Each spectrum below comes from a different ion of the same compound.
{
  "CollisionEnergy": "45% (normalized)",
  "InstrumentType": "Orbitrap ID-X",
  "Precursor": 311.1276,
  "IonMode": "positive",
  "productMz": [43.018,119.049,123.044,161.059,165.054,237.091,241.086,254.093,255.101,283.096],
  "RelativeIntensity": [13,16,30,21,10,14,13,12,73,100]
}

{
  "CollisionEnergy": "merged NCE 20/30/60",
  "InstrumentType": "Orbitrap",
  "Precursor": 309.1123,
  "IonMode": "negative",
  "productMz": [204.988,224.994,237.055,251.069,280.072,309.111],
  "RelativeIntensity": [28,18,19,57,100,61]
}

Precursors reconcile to 310.1203 from 311.1276 as [M+H]+; 310.1196 from 309.1123 as [M-H]-.
Q: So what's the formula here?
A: C19H18O4
Q: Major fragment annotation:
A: from the [M+H]+ precursor, 283.096 C17H15O4+; 255.101 C16H15O3+; 241.086 C15H13O3+; 237.091 C16H13O2+; 161.059 C10H9O2+
Q: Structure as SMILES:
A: CCOc1cc(-c2ccc(O)cc2)cc(=O)c2c(C)oc(C)c12
